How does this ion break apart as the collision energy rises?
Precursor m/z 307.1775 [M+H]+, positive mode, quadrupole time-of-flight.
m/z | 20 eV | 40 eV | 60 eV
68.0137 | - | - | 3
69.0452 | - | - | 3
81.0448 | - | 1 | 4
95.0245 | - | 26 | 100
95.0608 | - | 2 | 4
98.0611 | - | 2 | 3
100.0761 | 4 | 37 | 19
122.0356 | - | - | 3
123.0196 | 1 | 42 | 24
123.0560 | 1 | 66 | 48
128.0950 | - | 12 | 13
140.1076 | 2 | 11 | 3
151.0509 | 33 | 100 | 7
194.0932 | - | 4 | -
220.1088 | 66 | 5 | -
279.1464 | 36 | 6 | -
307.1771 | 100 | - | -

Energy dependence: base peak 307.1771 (C15H23N4O3+) at low CE -> 95.0245 (C4H3N2O+) at high CE.
Question: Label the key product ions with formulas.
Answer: 279.1464 C13H19N4O3+, 220.1088 C11H14N3O2+, 151.0509 C7H7N2O2+, 140.1076 C8H14NO+, 128.0950 C6H12N2O+, 123.0560 C6H7N2O+, 123.0196 C5H3N2O2+, 100.0761 C5H10NO+
Question: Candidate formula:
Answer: C15H22N4O3
Question: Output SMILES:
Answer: c1nc(C(=O)N2CCC(N3CCOCC3)C2)cnc1OCC
